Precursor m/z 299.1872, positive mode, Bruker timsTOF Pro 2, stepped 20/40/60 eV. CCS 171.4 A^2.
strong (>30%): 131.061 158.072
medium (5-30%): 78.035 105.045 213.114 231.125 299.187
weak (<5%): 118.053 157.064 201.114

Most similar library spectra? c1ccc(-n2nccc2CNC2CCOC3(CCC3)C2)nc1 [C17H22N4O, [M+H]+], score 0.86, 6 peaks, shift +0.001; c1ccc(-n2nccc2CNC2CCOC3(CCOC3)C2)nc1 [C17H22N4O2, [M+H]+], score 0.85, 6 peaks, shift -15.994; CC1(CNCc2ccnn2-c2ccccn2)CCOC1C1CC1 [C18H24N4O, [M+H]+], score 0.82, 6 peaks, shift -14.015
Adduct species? [M+H]+
Chemical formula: C17H22N4O
Which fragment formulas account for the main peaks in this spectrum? 231.125 C12H15N4O+; 213.114 C12H13N4+; 158.072 C9H8N3+; 131.061 C8H7N2+; 118.053 C7H6N2+; 105.045 C6H5N2+; 78.035 C5H4N+
Functional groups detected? secondary amine; pyridine; pyrazole
Any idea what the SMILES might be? c1ccc(-n2nccc2CNC2CCOC(C3CC3)C2)nc1
